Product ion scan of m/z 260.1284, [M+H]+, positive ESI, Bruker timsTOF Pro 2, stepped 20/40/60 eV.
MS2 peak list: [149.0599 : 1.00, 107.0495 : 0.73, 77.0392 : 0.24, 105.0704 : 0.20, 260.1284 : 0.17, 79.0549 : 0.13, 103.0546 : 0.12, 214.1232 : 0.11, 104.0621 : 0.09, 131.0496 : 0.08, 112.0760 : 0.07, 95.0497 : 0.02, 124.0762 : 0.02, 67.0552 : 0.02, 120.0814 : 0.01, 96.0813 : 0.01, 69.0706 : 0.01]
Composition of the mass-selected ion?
C15H18NO3+
Can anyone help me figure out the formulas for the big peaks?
149.0599 C9H9O2+; 107.0495 C7H7O+; 77.0392 C6H5+
Which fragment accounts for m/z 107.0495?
C7H7O+
Which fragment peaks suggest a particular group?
77.0392 = phenyl
Which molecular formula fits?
C15H17NO3
Present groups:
carboxylic acid; amide; benzene ring
Please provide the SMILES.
O=C(O)Cc1ccc(CNC(=O)C2CC=CC2)cc1
